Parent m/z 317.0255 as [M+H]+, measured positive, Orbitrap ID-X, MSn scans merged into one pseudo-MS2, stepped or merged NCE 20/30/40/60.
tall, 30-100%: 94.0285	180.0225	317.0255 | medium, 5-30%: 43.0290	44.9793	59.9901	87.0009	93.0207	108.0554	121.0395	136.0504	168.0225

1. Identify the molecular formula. C14H9ClN4OS
2. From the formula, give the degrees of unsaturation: 12
3. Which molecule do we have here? 6-(2-chlorophenyl)-3-(furan-2-yl)-7H-[1,2,4]triazolo[3,4-b][1,3,4]thiadiazine
4. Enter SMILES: Clc1ccccc1C1=Nn2c(nnc2-c2ccco2)SC1
